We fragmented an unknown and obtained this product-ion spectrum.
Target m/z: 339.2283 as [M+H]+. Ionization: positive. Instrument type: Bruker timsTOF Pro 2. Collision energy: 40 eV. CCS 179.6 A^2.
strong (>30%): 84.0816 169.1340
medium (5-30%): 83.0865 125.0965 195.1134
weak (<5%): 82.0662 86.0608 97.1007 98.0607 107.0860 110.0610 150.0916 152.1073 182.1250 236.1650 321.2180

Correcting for [M+H]+, the parent compound comes out at 339.2283 - 1.0073 = 338.2210 Da.
24 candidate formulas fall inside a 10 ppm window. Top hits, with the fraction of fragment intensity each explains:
C18H30N2O4 +1.4 ppm, 91%
C12H31N6O3P +4.4 ppm, 83%
C11H27FN8O3 +5.9 ppm, 83%
C14H26N8O2 +9.3 ppm, 90%
The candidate C18H30N2O4 wins on explained fragment intensity; error +1.4 ppm, RDBE 5.
Top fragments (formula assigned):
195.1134 C10H15N2O2+, loss of C8H16O2
169.1340 C9H17N2O+, loss of C9H14O3
125.0965 C8H13O+, loss of C10H18N2O3
110.0610 C6H8NO+, loss of C12H23NO3
107.0860 C8H11+, loss of C10H20N2O4
98.0607 C5H8NO+, loss of C13H23NO3
84.0816 C5H10N+, loss of C13H21NO4; tetrahydropyridinium (piperidine type)
83.0865 C6H11+, loss of C12H20N2O4
Substructure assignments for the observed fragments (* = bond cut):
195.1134 *C(=O)N1CCCC(N2CCCC2=O)C1
169.1340 *N1CCCC(N2CCCC2=O)C1
98.0607 *C(*)N1CCCC1=O
84.0816 *C1CCCN(*)C1
The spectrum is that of 3,5-dimethyl-3-[3-(2-oxopyrrolidin-1-yl)piperidine-1-carbonyl]hexanoic acid, C18H30N2O4, SMILES CC(C)CC(C)(CC(=O)O)C(=O)N1CCCC(N2CCCC2=O)C1.
